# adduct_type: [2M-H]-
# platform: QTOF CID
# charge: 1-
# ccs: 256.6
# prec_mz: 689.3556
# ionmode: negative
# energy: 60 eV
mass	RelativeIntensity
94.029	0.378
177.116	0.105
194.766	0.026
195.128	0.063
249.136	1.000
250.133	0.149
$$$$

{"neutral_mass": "345.1801", "formula": "C17H23N5O3", "precursor_ion": "C34H45N10O6-", "fragments": "249.136 C12H17N4O2-; 177.116 C9H13N4-; 94.029 C5H4NO-", "smiles": "CCCc1n[nH]c(C2CN(C(=O)CCn3ccccc3=O)CCO2)n1", "name": "1-{3-oxo-3-[2-(3-propyl-1H-1,2,4-triazol-5-yl)morpholin-4-yl]propyl}-1,2-dihydropyridin-2-one"}
